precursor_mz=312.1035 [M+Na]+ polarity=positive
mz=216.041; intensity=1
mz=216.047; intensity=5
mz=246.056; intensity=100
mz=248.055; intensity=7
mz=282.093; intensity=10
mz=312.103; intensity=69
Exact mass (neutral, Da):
289.1136
Candidate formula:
C16H19NO2S
Best-matching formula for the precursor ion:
C16H19NNaO2S+
Major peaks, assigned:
282.093 C15H17NNaOS+, 246.056 C11H13NNaO2S+, 216.047 C12H10NOS+
Which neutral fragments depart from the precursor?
CH2O (formaldehyde) to 282.093
Give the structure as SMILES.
O=C(NCC1OCCc2sccc21)C1CC2C=CC1C2
Instrument:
Bruker timsTOF Pro 2
Energy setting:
20 eV
CCS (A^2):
176.2
